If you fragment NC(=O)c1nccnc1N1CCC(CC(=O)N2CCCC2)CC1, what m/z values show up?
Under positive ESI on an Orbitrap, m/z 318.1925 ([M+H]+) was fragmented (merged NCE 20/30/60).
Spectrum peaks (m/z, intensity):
5-30%: 55.0543 [C4H7+] / 98.0601 [C5H8NO+] / 160.0870 [C9H10N3+]. 30-100%: 170.0714 [C10H8N3+] / 180.1384 [C11H18NO+] / 188.0820 [C10H10N3O+] / 301.1662 [C16H21N4O2+] / 318.1926 [C16H24N5O2+].
